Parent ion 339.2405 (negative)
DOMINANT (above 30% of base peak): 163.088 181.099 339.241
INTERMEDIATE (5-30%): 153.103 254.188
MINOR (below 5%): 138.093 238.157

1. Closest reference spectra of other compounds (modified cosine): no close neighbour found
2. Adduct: [M-H]-
3. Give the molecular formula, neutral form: C17H32N4O3
4. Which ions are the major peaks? 254.188 C13H24N3O2-, 181.099 C9H13N2O2-, 163.088 C9H11N2O-, 153.103 C8H13N2O-
5. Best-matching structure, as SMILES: CCCNC(=O)NC(=O)CNC1(C(=O)N(CC)CC)CCCCC1
6. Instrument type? Bruker timsTOF Pro 2
7. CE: 20 eV
8. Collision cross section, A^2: 190.2
